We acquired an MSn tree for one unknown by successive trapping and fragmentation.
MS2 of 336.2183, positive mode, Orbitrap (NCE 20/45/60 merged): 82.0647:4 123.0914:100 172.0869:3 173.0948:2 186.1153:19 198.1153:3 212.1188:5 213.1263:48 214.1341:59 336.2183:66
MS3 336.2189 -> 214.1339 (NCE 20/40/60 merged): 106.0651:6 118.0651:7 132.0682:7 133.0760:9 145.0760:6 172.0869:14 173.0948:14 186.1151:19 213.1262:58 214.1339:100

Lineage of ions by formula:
C20H26N5+ -(C7H10N2)-> C13H16N3+
Q: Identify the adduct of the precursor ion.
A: [M+H]+
Q: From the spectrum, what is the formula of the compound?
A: C20H25N5
Q: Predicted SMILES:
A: Cc1cc(C(C)Nc2ccc(-c3cn4c(n3)CCCC4)cc2)nn1C
